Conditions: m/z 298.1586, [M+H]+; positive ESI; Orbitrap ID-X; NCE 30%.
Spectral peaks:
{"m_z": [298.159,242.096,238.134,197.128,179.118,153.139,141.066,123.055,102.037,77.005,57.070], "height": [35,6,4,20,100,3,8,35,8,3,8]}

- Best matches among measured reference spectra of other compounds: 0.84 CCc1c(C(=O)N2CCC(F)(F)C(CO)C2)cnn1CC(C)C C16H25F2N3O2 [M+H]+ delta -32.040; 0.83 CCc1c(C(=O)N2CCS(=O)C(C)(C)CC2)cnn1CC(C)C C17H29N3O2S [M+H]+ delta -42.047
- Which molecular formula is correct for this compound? C14H23N3O2S
- Interpreted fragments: 242.096 C10H16N3O2S+, 179.118 C10H15N2O+, 123.055 C6H7N2O+, 102.037 C4H8NS+, 57.070 C4H9+
- Identify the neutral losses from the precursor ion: C4H8 (butene) to 242.096
- Diagnostic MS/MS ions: 57.070 = butyl cation
- Structure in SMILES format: CCc1c(C(=O)N2CC[S+]([O-])CC2)cnn1CC(C)C
